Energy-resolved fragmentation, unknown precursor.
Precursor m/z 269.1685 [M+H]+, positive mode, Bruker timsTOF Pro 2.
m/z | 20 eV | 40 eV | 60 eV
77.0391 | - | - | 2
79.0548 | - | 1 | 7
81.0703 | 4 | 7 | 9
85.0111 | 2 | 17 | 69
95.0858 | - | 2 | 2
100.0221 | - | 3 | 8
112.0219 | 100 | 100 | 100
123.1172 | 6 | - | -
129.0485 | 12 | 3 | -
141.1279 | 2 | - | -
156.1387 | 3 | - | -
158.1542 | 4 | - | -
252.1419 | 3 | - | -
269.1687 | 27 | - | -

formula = C14H24N2OS
smiles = Cc1ncsc1CNC1CCCCC1CCCO
